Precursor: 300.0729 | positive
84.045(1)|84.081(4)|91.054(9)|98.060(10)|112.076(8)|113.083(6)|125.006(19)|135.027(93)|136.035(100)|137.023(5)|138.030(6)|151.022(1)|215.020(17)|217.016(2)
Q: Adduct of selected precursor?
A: [M+H]+
Q: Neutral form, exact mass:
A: 299.0650
Q: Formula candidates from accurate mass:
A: C11H11F2N5OS (+1.3 ppm), C13H17NO3S2 (+2.1 ppm), C10H13ClF3N3O2 (+2.6 ppm), C7H15Cl2N7O2 (-2.7 ppm), C13H12ClF2N3O (+6.4 ppm); 42 CHNOPSFCl formulas within 10 ppm
Q: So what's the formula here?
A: C13H17NO3S2
Q: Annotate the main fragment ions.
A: 215.020 C9H11O2S2+; 136.035 C8H8S+; 135.027 C8H7S+; 125.006 C6H5OS+; 98.060 C5H8NO+
Q: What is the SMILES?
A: C(=O)(NCC=C)C(C)Sc1ccc(S(C)(=O)=O)cc1
Q: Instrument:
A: Bruker timsTOF Pro 2
Q: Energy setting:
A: 40 eV
Q: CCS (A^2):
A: 166.0
